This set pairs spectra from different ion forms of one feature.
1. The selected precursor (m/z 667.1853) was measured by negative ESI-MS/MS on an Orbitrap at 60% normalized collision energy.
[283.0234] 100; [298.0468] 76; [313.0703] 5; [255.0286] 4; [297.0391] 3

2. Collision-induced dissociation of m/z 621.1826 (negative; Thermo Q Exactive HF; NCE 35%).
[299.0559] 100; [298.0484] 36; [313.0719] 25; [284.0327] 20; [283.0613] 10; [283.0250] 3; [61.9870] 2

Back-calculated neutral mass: 622.1871 from 667.1853 as [M+HCOO]-, 622.1899 from 621.1826 as [M-H]-.
Question: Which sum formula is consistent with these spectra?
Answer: C29H34O15
Question: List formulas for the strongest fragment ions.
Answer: from the [M+HCOO]- precursor, 313.0703 C17H13O6-, 298.0468 C16H10O6-
Question: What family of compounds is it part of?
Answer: Phenylpropanoids and polyketides > Flavonoids > Flavonoid glycosides
Question: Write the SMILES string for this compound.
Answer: COc1ccc(-c2cc(=O)c3c(O)c(OC)c(OC4OC(COC5OC(C)C(O)C(O)C5O)C(O)C(O)C4O)cc3o2)cc1
Question: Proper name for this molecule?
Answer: Pectolinarin
Question: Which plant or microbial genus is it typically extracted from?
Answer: Cirsium
